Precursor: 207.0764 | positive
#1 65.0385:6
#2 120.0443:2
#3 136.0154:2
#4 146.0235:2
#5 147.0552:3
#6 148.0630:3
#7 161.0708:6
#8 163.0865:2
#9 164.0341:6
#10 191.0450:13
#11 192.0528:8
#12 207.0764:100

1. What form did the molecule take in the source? [M+H]+
2. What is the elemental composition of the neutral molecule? C10H10N2O3
3. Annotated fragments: 192.0528 C9H8N2O3+; 191.0450 C9H7N2O3+; 164.0341 C8H6NO3+; 161.0708 C9H9N2O+
4. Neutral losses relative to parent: CH3 (a methyl radical) to 192.0528, CH2O2 (formic acid (or H2O + CO)) to 161.0708
5. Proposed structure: CN(C)c1nc2cc(C(=O)O)ccc2o1
6. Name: 2-(dimethylamino)-1,3-benzoxazole-5-carboxylic acid
7. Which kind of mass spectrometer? Orbitrap ID-X, MSn scans merged into one pseudo-MS2
8. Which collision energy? stepped or merged NCE 20/40/45/60
